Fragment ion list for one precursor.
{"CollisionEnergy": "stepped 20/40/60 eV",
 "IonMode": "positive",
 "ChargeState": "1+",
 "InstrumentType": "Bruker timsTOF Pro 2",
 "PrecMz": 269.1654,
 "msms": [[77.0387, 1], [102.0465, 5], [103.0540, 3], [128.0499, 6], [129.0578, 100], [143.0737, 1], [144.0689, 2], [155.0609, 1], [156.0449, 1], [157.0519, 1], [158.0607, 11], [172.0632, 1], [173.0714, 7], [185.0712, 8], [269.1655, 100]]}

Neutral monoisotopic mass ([M+H]+): 269.1654 - 1.0073 = 268.1581 Da
13 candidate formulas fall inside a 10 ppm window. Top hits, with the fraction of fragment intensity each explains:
C9H22ClFN6 +1.0 ppm, 19%
C17H20N2O +2.1 ppm, 100%
C7H18F2N8O +3.6 ppm, 25%
C9H24N4O3S +4.5 ppm, 13%
C10H17FN8 +7.8 ppm, 75%
Taking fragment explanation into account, C17H20N2O ranks highest (+2.1 ppm; RDBE 9).
What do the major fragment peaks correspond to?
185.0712 C11H9N2O+, loss of C6H12
173.0714 C10H9N2O+, loss of C7H12
158.0607 C10H8NO+, loss of C7H13N
129.0578 C9H7N+, loss of C8H14NO
128.0499 C9H6N+, loss of C8H15NO
Fragmentation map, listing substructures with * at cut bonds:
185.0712 *CNC(=O)c1cccc2cnccc12
173.0714 *NC(=O)c1cccc2cnccc12
158.0607 *C(=O)c1cccc2cnccc12
129.0578 *c1cccc2cnccc12
The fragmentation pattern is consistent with C1CC1C(C)(C)CNC(=O)c1cccc2cnccc12, formula C17H20N2O.
